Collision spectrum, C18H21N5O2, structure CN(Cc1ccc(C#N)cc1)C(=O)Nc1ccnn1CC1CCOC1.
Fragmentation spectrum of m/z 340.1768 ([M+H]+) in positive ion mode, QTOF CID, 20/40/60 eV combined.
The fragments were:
- big peaks (over 30%): 194.0931 [C9H12N3O2+]
- mid-size peaks (5 to 30%): 110.0352 [C4H4N3O+], 116.0501 [C8H6N+], 117.0702, 122.0352 [C5H4N3O+], 172.0762, 340.1772 [C18H22N5O2+]
- small peaks (up to 5%): 89.0387 [C7H5+], 115.0544
